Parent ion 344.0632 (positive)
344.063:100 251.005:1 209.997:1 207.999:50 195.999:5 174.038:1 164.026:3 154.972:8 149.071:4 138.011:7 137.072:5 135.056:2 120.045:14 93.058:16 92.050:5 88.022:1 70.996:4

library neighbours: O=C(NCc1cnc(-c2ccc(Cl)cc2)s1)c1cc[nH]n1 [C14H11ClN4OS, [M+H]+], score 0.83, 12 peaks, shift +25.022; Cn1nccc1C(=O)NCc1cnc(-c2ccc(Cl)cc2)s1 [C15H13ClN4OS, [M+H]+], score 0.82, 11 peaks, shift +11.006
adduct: [M+H]+
neutral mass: 343.0546
formula: C17H14ClN3OS
smiles: O=C(Cc1cccnc1)NCc1cnc(-c2ccc(Cl)cc2)s1
name: N-{[2-(4-chlorophenyl)-1,3-thiazol-5-yl]methyl}-2-(pyridin-3-yl)acetamide
instrument: Bruker timsTOF Pro 2
collision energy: 20/40/60 eV combined
